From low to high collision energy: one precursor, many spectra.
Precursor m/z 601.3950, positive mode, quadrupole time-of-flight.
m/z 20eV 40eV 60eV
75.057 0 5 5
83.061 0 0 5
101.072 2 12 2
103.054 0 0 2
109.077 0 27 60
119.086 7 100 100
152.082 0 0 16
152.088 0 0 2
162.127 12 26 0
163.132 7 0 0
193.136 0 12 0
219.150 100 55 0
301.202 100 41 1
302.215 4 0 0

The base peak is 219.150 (C13H19N2O+) when the collision energy is low and 119.086 (C9H11+) when it is high.
Name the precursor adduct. [2M+H]+. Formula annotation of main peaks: 301.202 C17H25N4O+; 219.150 C13H19N2O+; 193.136 C11H17N2O+; 152.082 C7H10N3O+; 119.086 C9H11+; 109.077 C6H9N2+; 101.072 C4H9N2O+. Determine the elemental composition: C17H24N4O. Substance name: 1-methyl-3-[1-(1-methyl-1H-pyrazol-4-yl)ethyl]-1-[1-(4-methylphenyl)ethyl]urea. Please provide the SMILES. Cc1ccc(C(C)N(C)C(=O)NC(C)c2cnn(C)c2)cc1.
